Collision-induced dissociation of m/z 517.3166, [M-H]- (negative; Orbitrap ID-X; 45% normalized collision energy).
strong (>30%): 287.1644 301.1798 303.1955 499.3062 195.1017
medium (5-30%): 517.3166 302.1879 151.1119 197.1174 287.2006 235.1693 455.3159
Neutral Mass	518.3244
Fragments	499.3062 C30H43O6-, 303.1955 C19H27O3-, 301.1798 C19H25O3-, 287.1644 C18H23O3-, 195.1017 C11H15O3-
Neutral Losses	H2O (water) to 499.3062
Formula	C30H46O7
Rdbe	8
Class	Prenol lipids
Np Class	Terpenoids / Triterpenoids
Groups	carboxylic acid; ketone; alcohol; steroid-type tetracycle
Smiles	CC(CC(=O)CC(C)C1CC(O)C2(C)C3=C(C(=O)CC12C)C1(C)CCC(O)C(C)(C)C1CC3O)C(=O)O
Name	Ganoderic Acid C2
